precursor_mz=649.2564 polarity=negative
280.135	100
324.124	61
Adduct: [2M-H]-
Formula: C19H19NO4
Smiles: CC1(C)COc2c(C(=O)Nc3cccc(CC(=O)O)c3)cccc21
Instrument: Bruker timsTOF Pro 2
Collision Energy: stepped 20/40/60 eV
Ccs: 243.5
